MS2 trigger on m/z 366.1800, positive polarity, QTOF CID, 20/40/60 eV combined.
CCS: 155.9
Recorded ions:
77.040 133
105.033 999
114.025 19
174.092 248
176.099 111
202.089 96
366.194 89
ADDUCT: [M+H]+
CANDIDATE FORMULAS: C16H32ClN3S2 (+0.3 ppm), C21H23N3O3 (-3.3 ppm), C14H29ClN5O2P (-5.5 ppm), C18H30ClF2NS (-7.8 ppm); 55 CHNOPSFCl formulas within 10 ppm
FORMULA: C21H23N3O3
PRECURSOR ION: C21H24N3O3+
DIAGNOSTIC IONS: 105.033 = benzoyl, 77.040 = phenyl
SMILES: CCNC(=O)c1ccc(NC(=O)C2CCCN2C(=O)c2ccccc2)cc1
